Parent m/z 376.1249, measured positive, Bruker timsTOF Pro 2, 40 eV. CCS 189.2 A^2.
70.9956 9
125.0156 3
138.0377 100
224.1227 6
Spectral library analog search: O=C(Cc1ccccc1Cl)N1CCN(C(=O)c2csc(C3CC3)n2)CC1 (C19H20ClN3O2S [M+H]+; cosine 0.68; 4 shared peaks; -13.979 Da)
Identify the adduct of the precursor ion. [M+H]+
Best-fit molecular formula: C19H22ClN3OS
What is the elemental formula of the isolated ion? C19H23ClN3OS+
Major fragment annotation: 138.0377 C7H8NS+, 125.0156 C7H6Cl+
Functional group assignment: amide, tertiary amine, benzene ring, piperazine, thiazole, aryl chloride
Give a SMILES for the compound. O=C(Cc1ccccc1Cl)N1CCN(Cc2csc(C3CC3)n2)CC1
